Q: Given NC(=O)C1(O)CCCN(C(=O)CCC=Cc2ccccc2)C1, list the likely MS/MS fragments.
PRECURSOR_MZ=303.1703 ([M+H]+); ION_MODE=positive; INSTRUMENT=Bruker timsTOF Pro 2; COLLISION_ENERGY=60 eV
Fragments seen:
#ProductMz,intensity,label
82.066,13,C5H8N+
84.082,7,C5H10N+
91.055,62,C7H7+
98.061,6,C5H8NO+
100.077,73,C5H10NO+
103.054,2,C8H7+
110.061,15,C6H8NO+
115.055,96,C9H7+
116.072,5,C5H10NO2+
117.071,100,C9H9+
131.087,2,C10H11+
145.098,2,C6H13N2O2+
